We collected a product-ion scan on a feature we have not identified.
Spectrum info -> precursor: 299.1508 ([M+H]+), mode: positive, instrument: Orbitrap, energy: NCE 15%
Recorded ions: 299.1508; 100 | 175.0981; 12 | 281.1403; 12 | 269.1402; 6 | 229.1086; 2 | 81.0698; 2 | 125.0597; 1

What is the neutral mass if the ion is [M+H]+? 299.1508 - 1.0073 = 298.1435 Da.
A 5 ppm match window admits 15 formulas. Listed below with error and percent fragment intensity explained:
C8H20ClFN8O +0.9 ppm, 100%
C16H18N4O2 +1.8 ppm, 100%
C13H19FN4O3 -2.0 ppm, 95%
C16H26OS2 +3.4 ppm, 61%
Parsimony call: C16H18N4O2 (+1.8 ppm, RDBE 10) beats C8H20ClFN8O, which covers the fragments equally but needs more heteroatom kinds.
Explained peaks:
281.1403 C16H17N4O+, loss of water (H2O)
269.1402 C15H17N4O+, loss of formaldehyde (CH2O)
175.0981 C9H11N4+, loss of C7H8O2
Proposed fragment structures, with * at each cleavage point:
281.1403 *CCC1(C*)CC1C(=O)Nc1cnn(Cc2ccncc2)c1
175.0981 *Nc1cnn(Cc2ccncc2)c1
Confirmed: O=C(Nc1cnn(Cc2ccncc2)c1)C1CC12CCOC2 (C16H18N4O2).
